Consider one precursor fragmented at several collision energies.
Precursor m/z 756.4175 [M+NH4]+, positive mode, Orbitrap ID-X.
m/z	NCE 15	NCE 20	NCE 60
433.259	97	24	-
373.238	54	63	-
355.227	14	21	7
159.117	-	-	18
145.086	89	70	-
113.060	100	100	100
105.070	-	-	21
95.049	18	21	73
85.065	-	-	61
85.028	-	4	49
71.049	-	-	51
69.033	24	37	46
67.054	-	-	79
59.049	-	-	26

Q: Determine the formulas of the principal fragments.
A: 433.259 C25H37O6+; 373.238 C23H33O4+; 355.227 C23H31O3+; 159.117 C12H15+; 145.086 C7H13O3+; 113.060 C6H9O2+; 105.070 C8H9+; 95.049 C6H7O+
Q: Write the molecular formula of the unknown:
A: C38H58O14
Q: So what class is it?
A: Lipids and lipid-like molecules > Steroids and steroid derivatives > Steroid lactones
Q: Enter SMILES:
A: COC1CC(OC2CCC3(C)C(CCC4C3CCC3(C)C(C5=CC(=O)OC5)C(OC(C)=O)CC43O)C2)OC(C)C1OC1OC(CO)C(O)C(O)C1O
Q: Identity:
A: Urechitoxin
